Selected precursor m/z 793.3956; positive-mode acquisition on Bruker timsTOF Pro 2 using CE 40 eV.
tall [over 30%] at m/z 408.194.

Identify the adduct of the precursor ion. [2M+Na]+. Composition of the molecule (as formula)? C18H31N3O4S.
